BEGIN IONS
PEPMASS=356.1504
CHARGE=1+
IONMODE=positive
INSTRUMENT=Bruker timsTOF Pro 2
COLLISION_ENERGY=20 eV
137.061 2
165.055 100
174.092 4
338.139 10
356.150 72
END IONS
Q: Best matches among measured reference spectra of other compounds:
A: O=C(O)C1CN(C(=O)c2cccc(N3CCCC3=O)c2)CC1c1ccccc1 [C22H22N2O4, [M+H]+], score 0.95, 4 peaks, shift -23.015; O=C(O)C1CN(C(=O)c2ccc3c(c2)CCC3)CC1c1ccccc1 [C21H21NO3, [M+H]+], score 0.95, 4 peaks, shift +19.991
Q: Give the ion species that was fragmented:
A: [M+H]+
Q: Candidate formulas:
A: C21H25NS2 (+0.8 ppm), C12H23ClFN5O4 (+2.4 ppm), C20H21NO5 (+3.2 ppm), C12H26ClN5O3S (-3.8 ppm), C13H26FN3O3S2 (+8.9 ppm); 60 CHNOPSFCl formulas within 10 ppm
Q: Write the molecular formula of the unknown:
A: C20H21NO5
Q: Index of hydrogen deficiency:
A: 11
Q: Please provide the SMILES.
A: COc1cc(OC)cc(C(=O)N2CC(C(=O)O)C(c3ccccc3)C2)c1
